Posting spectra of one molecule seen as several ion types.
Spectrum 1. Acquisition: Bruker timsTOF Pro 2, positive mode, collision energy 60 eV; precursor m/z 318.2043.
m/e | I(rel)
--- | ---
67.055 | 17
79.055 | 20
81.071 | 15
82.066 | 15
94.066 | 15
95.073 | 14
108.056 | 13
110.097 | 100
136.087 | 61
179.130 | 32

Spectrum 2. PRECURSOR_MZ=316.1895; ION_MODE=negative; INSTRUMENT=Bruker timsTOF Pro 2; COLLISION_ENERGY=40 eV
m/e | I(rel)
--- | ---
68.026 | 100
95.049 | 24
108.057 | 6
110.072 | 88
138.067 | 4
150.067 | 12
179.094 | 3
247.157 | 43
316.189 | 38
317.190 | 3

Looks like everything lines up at 317.1970 from 318.2043 as [M+H]+, 317.1968 from 316.1895 as [M-H]- neutral.
FORMULA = C15H23N7O
FRAGMENTS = from the [M+H]+ precursor, 179.130 C9H15N4+, 136.087 C7H10N3+, 110.097 C7H12N+, 79.055 C6H7+, 67.055 C5H7+
SMILES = C(C(=O)Nc1cc(C)nn1C)N1CCCC(Cn2cncn2)C1
